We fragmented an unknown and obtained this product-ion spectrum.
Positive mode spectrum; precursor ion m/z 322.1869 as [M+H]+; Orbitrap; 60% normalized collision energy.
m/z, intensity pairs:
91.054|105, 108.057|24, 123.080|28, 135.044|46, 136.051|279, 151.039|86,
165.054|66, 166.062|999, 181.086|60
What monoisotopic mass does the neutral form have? 321.1801. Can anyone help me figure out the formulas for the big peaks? 181.086 C10H13O3+, 165.054 C9H9O3+, 151.039 C8H7O3+, 135.044 C8H7O2+, 91.054 C7H7+. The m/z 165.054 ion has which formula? C9H9O3+. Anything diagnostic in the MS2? 91.054 = benzyl/tropylium. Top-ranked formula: C15H23N5O3. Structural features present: methoxy, aniline nitrogen, benzene ring. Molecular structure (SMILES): CCCCn1nnnc1NCc1ccc(OC)c(OC)c1OC. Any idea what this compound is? 1-butyl-N-(2,3,4-trimethoxybenzyl)-1H-tetrazol-5-amine.
